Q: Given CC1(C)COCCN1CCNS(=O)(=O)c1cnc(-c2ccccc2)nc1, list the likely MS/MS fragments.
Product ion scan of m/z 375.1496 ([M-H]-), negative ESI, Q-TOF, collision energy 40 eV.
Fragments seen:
155.0612 78 C10H7N2-
170.0719 44
171.0573 4
174.0253 5
196.0880 3
202.0210 4 C10H6N2OS-
219.0234 100 C10H7N2O2S-
234.0343 12 C10H8N3O2S-
239.1303 6
311.1872 6
375.1486 94 C18H23N4O3S-
CCS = 195.6
